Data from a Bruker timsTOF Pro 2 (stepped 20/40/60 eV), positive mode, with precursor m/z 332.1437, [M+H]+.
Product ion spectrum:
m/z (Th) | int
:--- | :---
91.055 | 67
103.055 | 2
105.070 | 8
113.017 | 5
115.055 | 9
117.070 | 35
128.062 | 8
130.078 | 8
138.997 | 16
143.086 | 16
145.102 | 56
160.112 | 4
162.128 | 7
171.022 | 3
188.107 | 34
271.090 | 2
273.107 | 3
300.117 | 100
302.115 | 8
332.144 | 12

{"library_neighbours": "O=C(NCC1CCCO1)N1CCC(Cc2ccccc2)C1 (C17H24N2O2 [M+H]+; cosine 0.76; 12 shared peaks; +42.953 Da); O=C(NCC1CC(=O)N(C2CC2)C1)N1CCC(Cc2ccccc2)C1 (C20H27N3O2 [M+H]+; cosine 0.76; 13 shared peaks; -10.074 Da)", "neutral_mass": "331.1354", "formula": "C17H21N3O2S", "fragments": "300.117 C16H18N3OS+, 188.107 C12H14NO+, 145.102 C11H13+, 143.086 C11H11+, 138.997 C5H3N2OS+, 117.070 C9H9+, 115.055 C9H7+, 91.055 C7H7+", "neutral_losses": "CH4O (methanol) to 300.117", "diagnostic_ions": "91.055 = benzyl/tropylium", "smiles": "O(C)Cc1csc(NC(=O)N2CCC(Cc3ccccc3)C2)n1"}
